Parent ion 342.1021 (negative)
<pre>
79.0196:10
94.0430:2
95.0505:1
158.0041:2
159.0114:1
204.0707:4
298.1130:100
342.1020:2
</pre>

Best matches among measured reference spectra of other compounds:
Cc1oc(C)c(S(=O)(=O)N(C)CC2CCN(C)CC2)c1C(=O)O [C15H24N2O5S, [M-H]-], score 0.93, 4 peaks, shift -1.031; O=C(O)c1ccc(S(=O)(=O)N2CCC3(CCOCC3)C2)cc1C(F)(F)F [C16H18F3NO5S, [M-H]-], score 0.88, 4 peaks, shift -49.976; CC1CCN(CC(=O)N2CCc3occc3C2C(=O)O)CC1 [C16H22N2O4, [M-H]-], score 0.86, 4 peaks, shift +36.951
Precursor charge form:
[M-H]-
Which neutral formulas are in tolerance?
C15H21NO6S (+1.2 ppm), C24H13N3 (-4.6 ppm), C12H25NO6S2 (-8.6 ppm); 68 CHNOPSFCl formulas within 10 ppm
Neutral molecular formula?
C15H21NO6S
NEUTRAL_LOSSES:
CO2 (carbon dioxide) to 298.1130
Predicted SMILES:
Cc1oc(C)c(S(=O)(=O)N2CCCC3(CCOC3)C2)c1C(=O)O
What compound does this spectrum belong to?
2,5-dimethyl-4-{2-oxa-7-azaspiro[4.5]decane-7-sulfonyl}furan-3-carboxylic acid
MS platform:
Bruker timsTOF Pro 2
Which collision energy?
stepped 20/40/60 eV
CCS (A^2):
177.3
